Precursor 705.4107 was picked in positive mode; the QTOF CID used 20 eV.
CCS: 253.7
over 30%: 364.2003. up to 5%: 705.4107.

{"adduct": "[2M+Na]+", "neutral_mass": "341.2103", "formula": "C20H27N3O2", "fragments": "364.2003 C20H27N3NaO2+"}
